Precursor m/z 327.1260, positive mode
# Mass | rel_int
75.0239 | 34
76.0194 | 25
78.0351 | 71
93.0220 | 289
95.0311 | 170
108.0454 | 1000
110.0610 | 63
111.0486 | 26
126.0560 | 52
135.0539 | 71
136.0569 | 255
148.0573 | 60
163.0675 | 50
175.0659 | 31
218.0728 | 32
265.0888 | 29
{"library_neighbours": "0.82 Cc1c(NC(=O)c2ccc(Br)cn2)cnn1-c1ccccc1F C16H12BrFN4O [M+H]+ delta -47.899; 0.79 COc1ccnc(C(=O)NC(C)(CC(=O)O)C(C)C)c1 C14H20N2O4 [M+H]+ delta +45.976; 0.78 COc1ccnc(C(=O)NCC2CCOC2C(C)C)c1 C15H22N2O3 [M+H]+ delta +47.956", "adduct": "[M+H]+", "formula": "C17H15FN4O2", "precursor_ion": "C17H16FN4O2+", "smiles": "COc1ccnc(C(=O)Nc2cnn(-c3ccccc3F)c2C)c1", "instrument": "Bruker timsTOF Pro 2", "collision_energy": "60 eV", "ccs": "178.6"}
